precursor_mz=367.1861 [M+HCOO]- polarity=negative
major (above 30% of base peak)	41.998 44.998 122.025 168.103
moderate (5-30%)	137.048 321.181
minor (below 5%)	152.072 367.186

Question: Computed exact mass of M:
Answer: 322.1893
Question: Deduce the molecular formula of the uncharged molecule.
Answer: C17H26N2O4
Question: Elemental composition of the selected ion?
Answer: C18H27N2O6-
Question: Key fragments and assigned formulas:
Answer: 321.181 C17H25N2O4-; 168.103 C9H14NO2-; 41.998 CNO-
Question: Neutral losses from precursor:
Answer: CH2O2 (formic acid from the adduct) to 321.181
Question: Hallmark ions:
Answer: 41.998 = cyanate
Question: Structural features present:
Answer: alcohol; methoxy; urea; benzene ring
Question: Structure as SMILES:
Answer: COc1ccc(NC(=O)NCC(O)C2CCCCC2)c(OC)c1
Question: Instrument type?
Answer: Orbitrap ID-X, MSn scans merged into one pseudo-MS2
Question: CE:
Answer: stepped or merged NCE 15/20/40/60
